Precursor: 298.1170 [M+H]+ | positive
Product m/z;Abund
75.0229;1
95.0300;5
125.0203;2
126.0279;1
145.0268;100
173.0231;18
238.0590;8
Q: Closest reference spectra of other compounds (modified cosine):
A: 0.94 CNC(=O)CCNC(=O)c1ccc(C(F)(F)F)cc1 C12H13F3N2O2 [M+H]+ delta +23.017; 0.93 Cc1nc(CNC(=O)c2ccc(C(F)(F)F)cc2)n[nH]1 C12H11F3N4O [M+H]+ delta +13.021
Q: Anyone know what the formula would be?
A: C14H14F3N3O
Q: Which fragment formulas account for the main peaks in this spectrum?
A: 238.0590 C11H7F3N3+, 145.0268 C7H4F3+
Q: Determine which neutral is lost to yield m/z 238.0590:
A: C3H8O
Q: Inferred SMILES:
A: n1(C(C)C)nccc1NC(=O)c1cccc(C(F)(F)F)c1
Q: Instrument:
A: Bruker timsTOF Pro 2
Q: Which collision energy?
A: 60 eV
Q: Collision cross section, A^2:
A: 168.9
